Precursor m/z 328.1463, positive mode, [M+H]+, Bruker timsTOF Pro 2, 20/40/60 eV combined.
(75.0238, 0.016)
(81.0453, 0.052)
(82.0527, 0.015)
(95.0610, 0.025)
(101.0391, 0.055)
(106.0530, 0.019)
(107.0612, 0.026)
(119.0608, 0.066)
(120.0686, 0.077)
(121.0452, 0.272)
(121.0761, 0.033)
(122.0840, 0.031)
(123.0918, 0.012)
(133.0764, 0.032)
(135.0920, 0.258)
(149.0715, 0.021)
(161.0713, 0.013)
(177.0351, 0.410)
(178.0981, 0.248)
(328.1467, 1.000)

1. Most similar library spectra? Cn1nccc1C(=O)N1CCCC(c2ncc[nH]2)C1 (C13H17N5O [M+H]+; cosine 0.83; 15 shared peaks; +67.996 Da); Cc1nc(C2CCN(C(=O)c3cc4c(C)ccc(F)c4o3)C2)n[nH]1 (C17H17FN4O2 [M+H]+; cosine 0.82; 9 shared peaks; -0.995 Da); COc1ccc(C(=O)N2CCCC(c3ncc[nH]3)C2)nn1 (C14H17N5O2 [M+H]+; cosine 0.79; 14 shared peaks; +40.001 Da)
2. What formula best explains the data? C18H18FN3O2
3. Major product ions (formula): 177.0351 C10H6FO2+, 135.0920 C8H11N2+, 133.0764 C8H9N2+, 121.0761 C7H9N2+, 121.0452 C8H6F+, 120.0686 C7H8N2+, 119.0608 C7H7N2+, 101.0391 C8H5+
4. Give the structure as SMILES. Cc1ccc(F)c2oc(C(=O)N3CCCC(c4ncc[nH]4)C3)cc12
